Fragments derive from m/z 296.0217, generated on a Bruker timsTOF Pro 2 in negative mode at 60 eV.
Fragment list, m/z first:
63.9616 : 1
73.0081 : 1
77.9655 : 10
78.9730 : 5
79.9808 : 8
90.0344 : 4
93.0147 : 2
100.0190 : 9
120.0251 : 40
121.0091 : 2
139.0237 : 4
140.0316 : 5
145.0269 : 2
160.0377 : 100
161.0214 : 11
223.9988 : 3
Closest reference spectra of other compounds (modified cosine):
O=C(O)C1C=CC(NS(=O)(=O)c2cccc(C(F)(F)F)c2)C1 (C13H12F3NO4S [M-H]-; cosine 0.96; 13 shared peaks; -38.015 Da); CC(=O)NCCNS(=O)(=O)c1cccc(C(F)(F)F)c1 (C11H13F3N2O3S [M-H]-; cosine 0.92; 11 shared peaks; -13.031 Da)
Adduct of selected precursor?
[M-H]-
Candidate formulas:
C9H13Cl2N3O4 (+2.2 ppm), C10H10F3NO4S (+2.4 ppm), C7H9ClFN5O5 (+4.6 ppm); 57 CHNOPSFCl formulas within 10 ppm
Chemical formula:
C10H10F3NO4S
Annotated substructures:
carboxylic acid, sulfonamide, benzene ring, trifluoromethyl
Give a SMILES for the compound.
O=C(O)CCNS(=O)(=O)c1cccc(C(F)(F)F)c1
